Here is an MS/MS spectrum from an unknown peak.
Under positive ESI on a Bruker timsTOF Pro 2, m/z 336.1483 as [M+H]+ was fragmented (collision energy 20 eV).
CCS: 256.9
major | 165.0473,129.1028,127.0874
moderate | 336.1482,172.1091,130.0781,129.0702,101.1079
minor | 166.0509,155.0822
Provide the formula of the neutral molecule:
C17H22ClN3O2
SMILES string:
CCN1CCN(C(=O)NC2CC(c3ccc(Cl)cc3)C2)CC1=O
